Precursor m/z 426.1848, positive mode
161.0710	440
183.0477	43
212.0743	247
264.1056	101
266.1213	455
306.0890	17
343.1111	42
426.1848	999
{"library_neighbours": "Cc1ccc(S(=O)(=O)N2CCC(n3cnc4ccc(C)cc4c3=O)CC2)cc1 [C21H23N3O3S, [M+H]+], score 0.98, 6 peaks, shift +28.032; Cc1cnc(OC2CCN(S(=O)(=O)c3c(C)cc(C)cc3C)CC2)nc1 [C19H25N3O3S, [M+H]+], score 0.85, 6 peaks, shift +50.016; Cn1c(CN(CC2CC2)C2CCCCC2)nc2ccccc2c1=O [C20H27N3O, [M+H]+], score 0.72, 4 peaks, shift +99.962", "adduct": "[M+H]+", "candidate_formulas": "C23H27N3O3S (+0.5 ppm), C11H30F2N7O4PS (-2.5 ppm), C13H28FN9O2S2 (-3.8 ppm), C16H29F5NO4P (+4.9 ppm); 72 CHNOPSFCl formulas within 5 ppm", "formula": "C23H27N3O3S", "precursor_ion": "C23H28N3O3S+", "smiles": "CCCc1ccc(S(=O)(=O)N2CCC(n3cnc4c(C)cccc4c3=O)CC2)cc1", "name": "8-METHYL-3-[1-(4-PROPYLBENZENESULFONYL)PIPERIDIN-4-YL]-3,4-DIHYDROQUINAZOLIN-4-ONE", "instrument": "Orbitrap ID-X", "collision_energy": "NCE 20%"}
